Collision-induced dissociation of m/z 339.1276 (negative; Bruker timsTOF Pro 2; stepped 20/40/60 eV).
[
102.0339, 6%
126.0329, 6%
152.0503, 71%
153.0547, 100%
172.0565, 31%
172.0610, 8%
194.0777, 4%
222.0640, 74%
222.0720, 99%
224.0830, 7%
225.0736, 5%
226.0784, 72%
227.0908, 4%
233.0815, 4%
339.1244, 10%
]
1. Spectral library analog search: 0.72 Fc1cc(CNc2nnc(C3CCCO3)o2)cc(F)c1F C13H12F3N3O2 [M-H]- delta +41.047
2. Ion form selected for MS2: [M-H]-
3. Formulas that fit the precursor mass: C18H17FN4O2 (+3.9 ppm), C18H25FOS2 (+5.3 ppm), C14H26Cl2N2O3 (+8.3 ppm); 58 CHNOPSFCl formulas within 10 ppm
4. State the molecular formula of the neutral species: C18H17FN4O2
5. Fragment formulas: 233.0815 C14H9N4-; 226.0784 C13H9FN3-; 224.0830 C13H10N3O-; 172.0565 C11H7FN-; 153.0547 C6H7N3O2-; 152.0503 C11H6N-; 102.0339 C7H4N-
6. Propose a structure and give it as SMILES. Fc1cc(-c2ccncc2)ccc1CNc1nnc(C2CCCO2)o1
7. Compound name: N-{[2-fluoro-4-(pyridin-4-yl)phenyl]methyl}-5-(oxolan-2-yl)-1,3,4-oxadiazol-2-amine
